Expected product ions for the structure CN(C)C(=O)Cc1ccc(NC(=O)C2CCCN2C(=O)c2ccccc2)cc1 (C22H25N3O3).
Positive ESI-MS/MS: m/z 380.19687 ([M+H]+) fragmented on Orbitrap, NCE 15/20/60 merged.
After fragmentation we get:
M/Z: 95.04943 105.03383 174.09151 202.08638
abundance: 5 100 62 67
assignment: - [C7H5O+] [C11H12NO+] [C12H12NO2+]
